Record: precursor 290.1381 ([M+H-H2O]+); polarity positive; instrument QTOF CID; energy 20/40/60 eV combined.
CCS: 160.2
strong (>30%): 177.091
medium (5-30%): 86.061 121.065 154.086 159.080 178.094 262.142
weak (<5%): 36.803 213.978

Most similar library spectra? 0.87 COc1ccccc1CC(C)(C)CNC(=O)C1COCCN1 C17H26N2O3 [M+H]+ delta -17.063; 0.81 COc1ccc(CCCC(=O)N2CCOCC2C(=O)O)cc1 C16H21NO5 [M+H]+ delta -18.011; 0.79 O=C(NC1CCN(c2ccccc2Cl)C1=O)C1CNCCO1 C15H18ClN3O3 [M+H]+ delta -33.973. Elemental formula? C16H21NO5. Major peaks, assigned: 177.091 C11H13O2+, 159.080 C11H11O+, 86.061 C4H8NO+. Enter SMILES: Cc1ccccc1OCCCC(=O)N1CCOCC1C(=O)O. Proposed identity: 4-[4-(2-methylphenoxy)butanoyl]morpholine-3-carboxylic acid.
